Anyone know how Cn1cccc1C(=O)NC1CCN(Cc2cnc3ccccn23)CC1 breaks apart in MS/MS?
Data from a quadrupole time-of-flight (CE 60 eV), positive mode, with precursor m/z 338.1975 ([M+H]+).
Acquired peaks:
#m/z,I
78.0343,17
80.0497,6
105.0459,3
108.0452,42
119.0614,25
131.0613,100
Collision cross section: 192.5
